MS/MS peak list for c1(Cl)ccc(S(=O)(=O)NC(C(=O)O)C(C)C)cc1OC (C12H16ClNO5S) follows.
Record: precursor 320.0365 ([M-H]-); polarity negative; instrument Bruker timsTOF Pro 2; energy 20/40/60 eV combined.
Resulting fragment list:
141.0080:42 156.0212:3 204.9717:100[C7H6ClO3S-] 219.9845:57[C7H7ClNO3S-] 320.0373:91[C12H15ClNO5S-]
CCS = 165.9
